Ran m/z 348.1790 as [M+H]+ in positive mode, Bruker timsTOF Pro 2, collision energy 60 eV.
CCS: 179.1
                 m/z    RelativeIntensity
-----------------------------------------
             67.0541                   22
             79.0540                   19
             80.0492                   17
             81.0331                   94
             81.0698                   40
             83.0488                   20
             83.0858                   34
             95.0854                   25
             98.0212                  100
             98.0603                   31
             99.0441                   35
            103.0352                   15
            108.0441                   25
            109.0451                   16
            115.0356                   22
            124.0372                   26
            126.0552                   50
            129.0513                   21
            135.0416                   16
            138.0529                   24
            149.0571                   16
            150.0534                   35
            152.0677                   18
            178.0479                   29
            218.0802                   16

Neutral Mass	347.1708
Precursor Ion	C17H25F3NO3+
Fragments	126.0552 C6H8NO2+; 99.0441 C5H7O2+; 98.0212 C2H3F3N+; 81.0698 C6H9+; 81.0331 C5H5O+
Formula	C17H24F3NO3
Smiles	C1CCCCC1C1CC(C(F)(F)F)N(C(=O)CC2(C(=O)O)CC2)C1
